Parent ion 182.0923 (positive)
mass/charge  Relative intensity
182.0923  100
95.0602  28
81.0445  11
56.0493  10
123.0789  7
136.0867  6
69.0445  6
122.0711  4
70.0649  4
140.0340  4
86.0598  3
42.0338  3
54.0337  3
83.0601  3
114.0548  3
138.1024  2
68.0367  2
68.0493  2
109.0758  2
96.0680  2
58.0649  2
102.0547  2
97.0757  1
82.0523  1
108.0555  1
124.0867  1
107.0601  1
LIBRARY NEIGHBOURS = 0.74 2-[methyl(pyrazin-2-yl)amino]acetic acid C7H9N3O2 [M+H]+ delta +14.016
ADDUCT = [M+H]+
CANDIDATE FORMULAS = C8H11N3O2 (-0.6 ppm)
FORMULA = C8H11N3O2
SMILES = C1c2nccn2CCN1CC(=O)O
INSTRUMENT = Orbitrap ID-X, MSn scans merged into one pseudo-MS2
COLLISION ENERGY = stepped or merged NCE 20/40/45/60
